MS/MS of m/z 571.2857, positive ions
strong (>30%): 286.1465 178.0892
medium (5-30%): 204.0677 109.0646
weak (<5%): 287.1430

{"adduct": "[2M+H]+", "formula": "C14H23NO3S", "smiles": "C(C1CCN(C(=O)C2CC2C2CC2)CC1)S(C)(=O)=O", "instrument": "Bruker timsTOF Pro 2", "collision_energy": "40 eV", "ccs": "229.0"}
